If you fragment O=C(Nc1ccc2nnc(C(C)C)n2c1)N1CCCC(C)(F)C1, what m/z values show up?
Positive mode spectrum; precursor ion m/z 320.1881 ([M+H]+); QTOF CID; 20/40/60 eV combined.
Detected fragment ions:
79.029   5; 106.041   21; 107.025   17; 134.036   40; 203.093   100; 320.189   41
Collision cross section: 180.1
